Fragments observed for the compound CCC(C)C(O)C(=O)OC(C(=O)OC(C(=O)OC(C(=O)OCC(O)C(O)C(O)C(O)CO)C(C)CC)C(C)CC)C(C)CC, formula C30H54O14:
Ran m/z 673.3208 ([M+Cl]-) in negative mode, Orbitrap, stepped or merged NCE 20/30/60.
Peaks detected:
```text
85.0656, 7.0 C5H9O-
131.0710, 100.0 C6H11O3-
181.0713, 20.6 C6H13O6-
245.1384, 44.2 C12H21O5-
359.2055, 28.2 C18H31O7-
473.2741, 11.9 C24H41O9-
673.3158, 4.0
```
